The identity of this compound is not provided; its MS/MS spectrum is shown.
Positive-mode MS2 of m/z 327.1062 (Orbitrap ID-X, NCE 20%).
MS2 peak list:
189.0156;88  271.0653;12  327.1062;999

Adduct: [M+H]+
Formula: C14H13F3N4O2
Name: 3-METHYL-7-[4-(TRIFLUOROMETHOXY)BENZOYL]-5H,6H,7H,8H-[1,2,4]TRIAZOLO[4,3-A]PYRAZINE
Smiles: Cc1nnc2n1CCN(C(=O)c1ccc(OC(F)(F)F)cc1)C2
